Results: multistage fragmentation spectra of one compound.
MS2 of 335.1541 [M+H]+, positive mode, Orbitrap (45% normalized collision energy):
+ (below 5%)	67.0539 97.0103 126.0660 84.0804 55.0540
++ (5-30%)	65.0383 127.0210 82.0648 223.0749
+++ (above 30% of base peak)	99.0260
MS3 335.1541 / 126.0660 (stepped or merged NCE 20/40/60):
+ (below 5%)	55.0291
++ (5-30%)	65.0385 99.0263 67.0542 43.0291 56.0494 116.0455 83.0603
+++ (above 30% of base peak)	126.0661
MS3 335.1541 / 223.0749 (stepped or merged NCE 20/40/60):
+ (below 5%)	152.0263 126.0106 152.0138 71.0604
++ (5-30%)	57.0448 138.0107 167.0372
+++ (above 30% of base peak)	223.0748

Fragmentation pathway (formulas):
C16H23N4O2S+, minus C11H15NOS gives C5H8N3O+
Question: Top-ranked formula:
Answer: C16H22N4O2S
Question: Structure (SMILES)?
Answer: O=C(N1CCC(n2nc(C3CC3)[nH]c2=O)CC1)C12CSC(C1)C2
